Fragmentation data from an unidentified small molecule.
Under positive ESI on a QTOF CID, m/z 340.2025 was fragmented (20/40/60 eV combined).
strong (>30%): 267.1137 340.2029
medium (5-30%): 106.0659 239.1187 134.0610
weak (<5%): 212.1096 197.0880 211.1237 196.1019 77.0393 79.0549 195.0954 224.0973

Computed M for [M+H]+: 340.2025 - 1.0073 = 339.1952
Q: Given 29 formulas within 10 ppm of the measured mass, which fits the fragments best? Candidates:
C20H25N3O2 +1.6 ppm, 98%
C18H30NO3P -3.3 ppm, 96%
C13H22FN9O +6.2 ppm, 98%
C16H21N9 +9.5 ppm, 98%
Explained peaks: C20H25N3O2 ties C16H21N9. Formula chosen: C20H25N3O2 (+1.6 ppm, RDBE 10).
Sub-formulas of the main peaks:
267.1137 C16H15N2O2+, loss of C4H11N
239.1187 C15H15N2O+, loss of C5H11NO
211.1237 C14H15N2+, loss of C6H11NO2
134.0610 C8H8NO+, loss of C12H18N2O
106.0659 C7H8N+, loss of C13H18N2O2
Fragmentation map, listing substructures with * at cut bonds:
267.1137 *C(=O)c1cc(NC(=O)Cc2ccc(C)nc2)ccc1C
239.1187 *c1cc(NC(=O)Cc2ccc(C)nc2)ccc1C
134.0610 *C(=O)Cc1ccc(C)nc1
106.0659 *Cc1ccc(C)nc1
Formula C20H25N3O2 - structure Cc1ccc(CC(=O)Nc2ccc(C)c(C(=O)N(C)C(C)C)c2)cn1.
